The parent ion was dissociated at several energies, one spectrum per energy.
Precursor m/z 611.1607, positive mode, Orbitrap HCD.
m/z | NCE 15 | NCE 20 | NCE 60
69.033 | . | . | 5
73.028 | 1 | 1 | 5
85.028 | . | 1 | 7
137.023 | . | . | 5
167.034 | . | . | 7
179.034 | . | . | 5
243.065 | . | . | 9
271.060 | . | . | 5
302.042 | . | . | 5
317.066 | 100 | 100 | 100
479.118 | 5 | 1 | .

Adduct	[M+H]+
Formula	C27H30O16
Smiles	COc1cc(O)c2c(=O)c(OC3OC(CO)C(O)C(O)C3OC3OCC(O)C(O)C3O)c(-c3ccc(O)c(O)c3)oc2c1
